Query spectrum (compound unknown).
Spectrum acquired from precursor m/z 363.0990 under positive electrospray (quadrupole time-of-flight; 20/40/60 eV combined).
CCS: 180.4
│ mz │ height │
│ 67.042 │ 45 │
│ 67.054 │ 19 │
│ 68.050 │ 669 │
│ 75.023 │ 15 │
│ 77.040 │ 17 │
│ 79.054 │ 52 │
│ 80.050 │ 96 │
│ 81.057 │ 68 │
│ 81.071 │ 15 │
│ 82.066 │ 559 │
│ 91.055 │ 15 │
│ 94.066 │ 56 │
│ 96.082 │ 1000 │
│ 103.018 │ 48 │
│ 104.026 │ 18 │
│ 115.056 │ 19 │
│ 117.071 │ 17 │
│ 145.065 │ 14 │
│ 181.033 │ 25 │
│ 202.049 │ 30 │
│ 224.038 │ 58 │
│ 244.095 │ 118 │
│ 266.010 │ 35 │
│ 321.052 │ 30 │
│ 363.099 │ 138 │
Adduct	[M+H]+
Neutral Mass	362.0912
Precursor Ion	C15H18F3N2O3S+
Fragments	96.082 C6H10N+; 82.066 C5H8N+; 68.050 C4H6N+
Formula	C15H17F3N2O3S
Smiles	C=CCN(C1CC1)S(=O)(=O)c1ccc(C(=O)NCC(F)(F)F)cc1
